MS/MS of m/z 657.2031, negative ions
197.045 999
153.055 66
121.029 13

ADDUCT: [M-H]-
FORMULA: C29H38O17
SMILES: COc1cc(C(=O)OCC2(O)COC(OCC3OC(Oc4c(OC)cc(CO)cc4OC)C(O)C(O)C3O)C2O)cc(OC)c1O
INSTRUMENT: Orbitrap ID-X
COLLISION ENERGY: 30% (normalized)
